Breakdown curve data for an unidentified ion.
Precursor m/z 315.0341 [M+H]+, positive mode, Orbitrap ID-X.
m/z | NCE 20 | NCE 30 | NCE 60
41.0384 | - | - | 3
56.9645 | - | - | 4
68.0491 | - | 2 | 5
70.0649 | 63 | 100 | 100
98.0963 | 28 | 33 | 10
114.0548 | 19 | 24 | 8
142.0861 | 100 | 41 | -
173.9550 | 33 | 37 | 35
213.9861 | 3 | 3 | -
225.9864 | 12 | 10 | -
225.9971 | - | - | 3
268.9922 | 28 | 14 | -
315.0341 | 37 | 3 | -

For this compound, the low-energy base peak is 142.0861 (C7H12NO2+) and the high-energy base peak is 70.0649 (C4H8N+).
FRAGMENTS: 268.9922 C10H10BrN2O2+; 225.9864 C9H9BrNO+; 173.9550 C5H5BrNO+; 142.0861 C7H12NO2+; 114.0548 C5H8NO2+; 98.0963 C6H12N+; 70.0649 C4H8N+
FORMULA: C12H15BrN2O3
SMILES: c1(Br)ccc(OC2CCN(C(=O)OCC)C2)nc1
